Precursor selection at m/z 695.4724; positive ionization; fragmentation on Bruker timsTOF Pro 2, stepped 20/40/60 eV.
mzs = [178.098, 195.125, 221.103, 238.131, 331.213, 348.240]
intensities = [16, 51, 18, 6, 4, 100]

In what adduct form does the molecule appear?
[2M+H]+
What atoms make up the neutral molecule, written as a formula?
C18H29N5O2
What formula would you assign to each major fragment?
348.240 C18H30N5O2+, 238.131 C10H16N5O2+, 221.103 C10H13N4O2+, 195.125 C9H15N4O+, 178.098 C9H12N3O+
Identify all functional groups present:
amide; urea; pyrrolidine; pyrazole
Can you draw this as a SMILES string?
Cn1cc(C2CN(C(=O)NC3CCCC(C)(C)C3)CC2C(N)=O)cn1
